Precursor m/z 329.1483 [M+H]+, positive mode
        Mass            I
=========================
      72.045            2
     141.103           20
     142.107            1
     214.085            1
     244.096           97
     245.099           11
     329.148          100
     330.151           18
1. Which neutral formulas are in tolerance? C16H19F3N2O2 (+3.5 ppm), C10H22ClFN6O3 (-4.8 ppm), C15H21FN2O5 (-7.4 ppm); 49 CHNOPSFCl formulas within 10 ppm
2. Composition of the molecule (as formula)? C16H19F3N2O2
3. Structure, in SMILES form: C=CCNC(=O)CN1CCOC(c2ccccc2C(F)(F)F)C1
4. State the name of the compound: N-(prop-2-en-1-yl)-2-{2-[2-(trifluoromethyl)phenyl]morpholin-4-yl}acetamide
5. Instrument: Bruker timsTOF Pro 2
6. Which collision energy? 20 eV
7. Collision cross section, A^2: 174.4
